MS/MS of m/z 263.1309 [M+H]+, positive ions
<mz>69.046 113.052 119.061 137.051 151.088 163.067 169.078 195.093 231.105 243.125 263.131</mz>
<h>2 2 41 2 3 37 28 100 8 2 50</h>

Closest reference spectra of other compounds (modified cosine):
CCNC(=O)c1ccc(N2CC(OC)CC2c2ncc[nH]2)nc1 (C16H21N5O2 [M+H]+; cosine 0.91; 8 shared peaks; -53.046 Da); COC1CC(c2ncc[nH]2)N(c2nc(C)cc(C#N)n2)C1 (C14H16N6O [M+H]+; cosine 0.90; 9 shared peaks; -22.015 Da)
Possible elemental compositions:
C13H15FN4O (+2.4 ppm), C12H20ClFN2O (-4.6 ppm), C8H15F5N4 (+7.4 ppm), C8H18N6O2S (+9.3 ppm); 15 CHNOPSFCl formulas within 10 ppm
Best-fit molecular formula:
C13H15FN4O
Can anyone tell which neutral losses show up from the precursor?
CH4O (methanol) to 231.105
Count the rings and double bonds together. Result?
8
Groups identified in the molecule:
methoxy, pyridine, pyrrolidine, imidazole, aryl fluoride
Which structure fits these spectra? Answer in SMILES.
COC1CC(c2ncc[nH]2)N(c2ncccc2F)C1
Exam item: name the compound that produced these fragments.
3-fluoro-2-[(4R)-2-(1H-imidazol-2-yl)-4-methoxypyrrolidin-1-yl]pyridine
Which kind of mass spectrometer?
Bruker timsTOF Pro 2
Which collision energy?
20 eV
CCS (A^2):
154.6
